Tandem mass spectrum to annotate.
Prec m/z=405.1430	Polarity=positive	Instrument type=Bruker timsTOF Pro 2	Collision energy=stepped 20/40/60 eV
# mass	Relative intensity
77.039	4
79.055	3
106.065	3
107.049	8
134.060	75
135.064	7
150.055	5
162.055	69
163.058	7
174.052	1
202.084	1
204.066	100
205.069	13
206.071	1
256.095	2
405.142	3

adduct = [M+H]+
fragments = 204.066 C11H10NO3+; 162.055 C9H8NO2+; 134.060 C8H8NO+
formula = C21H19F3N2O3
groups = amide, lactam, benzene ring, trifluoromethyl
smiles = O=C(CCN1C(=O)COc2ccccc21)N1CCCc2cc(C(F)(F)F)ccc21
